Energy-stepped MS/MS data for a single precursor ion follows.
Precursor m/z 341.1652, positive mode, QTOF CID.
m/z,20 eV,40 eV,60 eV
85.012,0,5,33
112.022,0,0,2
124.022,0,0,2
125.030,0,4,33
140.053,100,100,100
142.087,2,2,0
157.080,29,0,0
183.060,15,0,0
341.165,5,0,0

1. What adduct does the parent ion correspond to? [M+H]+
2. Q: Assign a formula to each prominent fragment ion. 183.060 C8H11N2OS+, 157.080 C7H13N2S+, 140.053 C7H10NS+, 125.030 C6H7NS+
3. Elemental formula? C15H24N4O3S
4. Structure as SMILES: CCc1nc(C(C)NC(=O)NC2CCN(C(=O)OC)CC2)cs1
